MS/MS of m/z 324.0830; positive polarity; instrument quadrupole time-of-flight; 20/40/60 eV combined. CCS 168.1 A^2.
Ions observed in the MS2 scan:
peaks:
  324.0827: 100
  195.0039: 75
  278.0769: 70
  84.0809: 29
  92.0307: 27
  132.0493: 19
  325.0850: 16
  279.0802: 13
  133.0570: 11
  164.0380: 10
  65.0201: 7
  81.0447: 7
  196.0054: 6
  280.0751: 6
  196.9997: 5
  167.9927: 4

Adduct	[M+H]+
Formula	C11H15F2N3O4S
Smiles	O=C(O)C1CCCCN1S(=O)(=O)c1cnn(CC(F)F)c1
Name	1-{[1-(2,2-difluoroethyl)-1H-pyrazol-4-yl]sulfonyl}piperidine-2-carboxylic acid
